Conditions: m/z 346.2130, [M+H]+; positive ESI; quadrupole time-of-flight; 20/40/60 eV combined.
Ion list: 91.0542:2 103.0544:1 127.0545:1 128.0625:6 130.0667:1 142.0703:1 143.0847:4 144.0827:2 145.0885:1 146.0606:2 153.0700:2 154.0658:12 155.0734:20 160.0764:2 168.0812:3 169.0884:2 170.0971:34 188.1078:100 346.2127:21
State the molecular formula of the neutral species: C19H27N3O3
Any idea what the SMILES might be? Cc1ccc(N2CCCC2)c(C(=O)N2CCCC(O)(CC(N)=O)C2)c1
